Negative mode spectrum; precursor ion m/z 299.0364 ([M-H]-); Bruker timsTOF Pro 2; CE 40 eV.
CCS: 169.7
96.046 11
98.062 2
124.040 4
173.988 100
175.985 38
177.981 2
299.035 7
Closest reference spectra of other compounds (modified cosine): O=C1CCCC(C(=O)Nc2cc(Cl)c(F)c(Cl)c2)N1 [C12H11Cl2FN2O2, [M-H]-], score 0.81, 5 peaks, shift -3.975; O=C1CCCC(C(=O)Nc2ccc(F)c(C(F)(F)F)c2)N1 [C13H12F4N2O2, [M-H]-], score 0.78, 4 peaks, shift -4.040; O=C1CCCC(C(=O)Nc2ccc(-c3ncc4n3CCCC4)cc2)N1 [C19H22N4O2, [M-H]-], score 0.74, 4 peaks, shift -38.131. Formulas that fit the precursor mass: C13H14Cl2N2O2 (+1.5 ppm), C11H13ClN4O2S (-3.7 ppm), C8H13F5O4S (-6.0 ppm), C9H12N6O2S2 (-8.8 ppm), C12H10F6S (+9.8 ppm); 70 CHNOPSFCl formulas within 10 ppm. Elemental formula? C13H14Cl2N2O2. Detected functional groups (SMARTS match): amide, lactam, benzene ring, aryl chloride. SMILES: Cc1c(Cl)cc(NC(=O)C2CCCC(=O)N2)cc1Cl. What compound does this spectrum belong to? N-(3,5-dichloro-4-methylphenyl)-6-oxopiperidine-2-carboxamide.
